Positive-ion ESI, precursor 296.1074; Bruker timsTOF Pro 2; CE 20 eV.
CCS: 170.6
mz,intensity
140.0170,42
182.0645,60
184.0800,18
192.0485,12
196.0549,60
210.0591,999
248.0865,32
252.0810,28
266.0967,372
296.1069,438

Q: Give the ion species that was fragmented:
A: [M+H]+
Q: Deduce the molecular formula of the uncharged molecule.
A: C13H17N3O3S
Q: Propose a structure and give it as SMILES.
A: COCc1noc(-c2sc(C3CCCOC3)nc2C)n1
